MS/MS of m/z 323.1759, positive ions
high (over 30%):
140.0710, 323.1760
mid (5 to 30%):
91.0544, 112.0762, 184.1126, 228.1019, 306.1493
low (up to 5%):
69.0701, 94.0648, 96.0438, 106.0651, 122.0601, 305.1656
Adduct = [M+H]+
Candidate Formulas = C20H22N2O2 (+1.5 ppm), C17H26ClF3 (+3.4 ppm), C12H26N4O4S (+3.6 ppm), C15H20F2N6 (-9.7 ppm); 28 CHNOPSFCl formulas within 10 ppm
Formula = C20H22N2O2
Neutral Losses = H3N (ammonia) to 306.1493
Name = rac-(2R,4S)-N-(2-benzylphenyl)-2-methyl-6-oxopiperidine-4-carboxamide
Smiles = CC1CC(C(=O)Nc2ccccc2Cc2ccccc2)CC(=O)N1
Instrument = Bruker timsTOF Pro 2
Collision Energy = 20 eV
Ccs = 172.7
